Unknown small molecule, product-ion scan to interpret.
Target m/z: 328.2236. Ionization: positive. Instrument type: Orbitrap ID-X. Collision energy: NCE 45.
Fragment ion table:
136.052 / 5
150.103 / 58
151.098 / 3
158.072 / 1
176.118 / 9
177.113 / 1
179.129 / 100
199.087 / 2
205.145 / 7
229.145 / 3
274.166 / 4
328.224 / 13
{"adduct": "[M+H]+", "neutral_mass": "327.2171", "precursor_ion": "C17H26N7+", "fragments": "205.145 C11H17N4+, 179.129 C9H15N4+, 176.118 C10H14N3+, 150.103 C8H12N3+", "formula": "C17H25N7", "rdbe": "9", "groups": "aniline nitrogen; piperazine; pyrimidine", "smiles": "CCNc1cc(C)nc(N2CCN(c3ncc(CC)cn3)CC2)n1"}
